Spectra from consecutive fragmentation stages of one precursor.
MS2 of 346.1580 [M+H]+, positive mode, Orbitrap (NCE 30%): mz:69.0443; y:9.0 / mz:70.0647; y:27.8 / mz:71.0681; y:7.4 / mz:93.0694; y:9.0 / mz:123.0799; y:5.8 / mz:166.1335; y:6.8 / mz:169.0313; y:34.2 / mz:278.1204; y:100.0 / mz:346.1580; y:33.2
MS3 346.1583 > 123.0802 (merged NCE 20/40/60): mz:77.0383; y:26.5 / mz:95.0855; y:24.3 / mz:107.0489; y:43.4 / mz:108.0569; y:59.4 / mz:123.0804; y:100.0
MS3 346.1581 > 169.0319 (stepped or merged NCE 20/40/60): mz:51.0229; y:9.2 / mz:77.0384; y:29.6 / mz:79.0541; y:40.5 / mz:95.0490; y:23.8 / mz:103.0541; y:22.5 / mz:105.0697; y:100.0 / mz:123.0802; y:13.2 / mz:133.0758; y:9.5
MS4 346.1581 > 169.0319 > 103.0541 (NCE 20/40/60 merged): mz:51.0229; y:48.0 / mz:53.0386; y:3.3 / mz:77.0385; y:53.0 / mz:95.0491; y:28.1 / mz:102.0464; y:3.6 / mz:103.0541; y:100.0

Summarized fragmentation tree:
C18H24N3O2S+ -(C10H15N3)-> C8H9O2S+ -(H2O2S)-> C8H7+
What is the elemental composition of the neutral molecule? C18H23N3O2S
Molecular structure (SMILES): n1ccn(C2CC3CCC(C2)N3S(=O)(=O)c2ccc(C)cc2C)c1
